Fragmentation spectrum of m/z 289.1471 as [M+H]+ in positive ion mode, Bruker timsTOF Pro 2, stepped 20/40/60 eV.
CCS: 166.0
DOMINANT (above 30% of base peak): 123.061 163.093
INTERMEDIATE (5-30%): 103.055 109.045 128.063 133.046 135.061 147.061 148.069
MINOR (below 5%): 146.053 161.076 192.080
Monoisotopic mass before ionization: 288.1386. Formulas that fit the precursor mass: C15H17FN4O (+4.1 ppm), C11H23ClF2N2O2 (-6.2 ppm), C18H16N4 (+8.1 ppm), C10H17F5N4 (+8.6 ppm), C14H21FO5 (+8.8 ppm); 22 CHNOPSFCl formulas within 10 ppm. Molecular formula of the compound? C15H17FN4O. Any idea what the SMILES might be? Cc1cc(C(NC(=O)c2cn(C)nn2)C2CC2)ccc1F.
